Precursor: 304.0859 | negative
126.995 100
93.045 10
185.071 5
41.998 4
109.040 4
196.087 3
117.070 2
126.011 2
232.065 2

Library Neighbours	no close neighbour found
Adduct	[M-H]-
Candidate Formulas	C15H16ClN3O2 (+0.2 ppm), C12H19NO6S (-0.4 ppm), C10H19ClF3N3S (-2.8 ppm), C10H16ClF4N3O (+4.5 ppm); 21 CHNOPSFCl formulas within 5 ppm
Formula	C15H16ClN3O2
Fragments	41.998 CNO-
Groups	amide; benzene ring; pyrimidine; aryl chloride
Smiles	Cc1cc(CNC(=O)C(C)Oc2cccc(Cl)c2)ncn1
Name	2-(3-chlorophenoxy)-N-[(6-methylpyrimidin-4-yl)methyl]propanamide
Instrument	Orbitrap ID-X
Collision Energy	NCE 60
